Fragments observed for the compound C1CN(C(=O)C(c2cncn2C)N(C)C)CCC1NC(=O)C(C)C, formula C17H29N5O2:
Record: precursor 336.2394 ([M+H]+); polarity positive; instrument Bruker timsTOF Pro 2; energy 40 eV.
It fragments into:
82.0659 : 49 = C5H8N+, 83.0627 : 10, 84.0453 : 6 = C4H6NO+, 95.0610 : 38 = C5H7N2+, 123.0558 : 100 = C6H7N2O+, 124.0874 : 8 = C6H10N3+, 138.1027 : 6 = C7H12N3+, 167.1181 : 3 = C9H15N2O+, 176.1190 : 15 = C10H14N3+, 204.1135 : 15 = C11H14N3O+, 254.1869 : 3 = C13H24N3O2+, 263.1874 : 12 = C14H23N4O+
